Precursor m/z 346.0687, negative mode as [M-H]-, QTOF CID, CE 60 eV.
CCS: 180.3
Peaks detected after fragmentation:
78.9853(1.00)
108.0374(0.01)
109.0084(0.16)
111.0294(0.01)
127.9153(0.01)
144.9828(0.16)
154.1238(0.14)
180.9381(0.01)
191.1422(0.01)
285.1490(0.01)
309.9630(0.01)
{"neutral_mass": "347.0758", "fragments": "154.1238 C9H16NO-; 78.9853 CH3O2S-", "formula": "C15H19ClFNO3S", "groups": "amide; benzene ring; aryl fluoride; aryl chloride", "smiles": "C1CCCCC(NC(=O)CS(=O)(=O)c2ccc(F)c(Cl)c2)C1", "name": "2-(3-chloro-4-fluorobenzenesulfonyl)-N-cycloheptylacetamide"}
